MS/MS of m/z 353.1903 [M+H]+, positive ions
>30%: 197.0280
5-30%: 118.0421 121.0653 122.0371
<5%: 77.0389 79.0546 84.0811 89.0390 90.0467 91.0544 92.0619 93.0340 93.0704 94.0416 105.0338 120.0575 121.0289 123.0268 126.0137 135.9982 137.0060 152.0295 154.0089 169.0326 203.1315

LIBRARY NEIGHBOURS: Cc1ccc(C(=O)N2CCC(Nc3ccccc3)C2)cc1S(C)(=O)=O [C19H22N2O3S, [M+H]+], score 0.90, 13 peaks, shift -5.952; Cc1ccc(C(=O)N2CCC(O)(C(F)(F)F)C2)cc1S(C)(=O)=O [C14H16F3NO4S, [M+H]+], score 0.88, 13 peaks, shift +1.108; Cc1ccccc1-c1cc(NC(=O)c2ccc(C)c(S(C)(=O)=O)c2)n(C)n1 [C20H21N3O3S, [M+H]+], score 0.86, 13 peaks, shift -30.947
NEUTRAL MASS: 352.1821
CANDIDATE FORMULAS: C18H28N2O3S (+2.7 ppm), C21H24F4 (+4.6 ppm), C10H25ClN10O2 (-5.7 ppm), C17H27F3O4 (-8.9 ppm); 45 CHNOPSFCl formulas within 10 ppm
FORMULA: C18H28N2O3S
FRAGMENTS: 197.0280 C9H9O3S+; 121.0653 C8H9O+; 118.0421 C8H6O+
DIAGNOSTIC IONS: 77.0389 = phenyl
SMILES: CCN(CCCN1CCCC1)C(=O)c1ccc(C)c(S(C)(=O)=O)c1
INSTRUMENT: Bruker timsTOF Pro 2
COLLISION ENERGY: 60 eV
CCS: 187.4
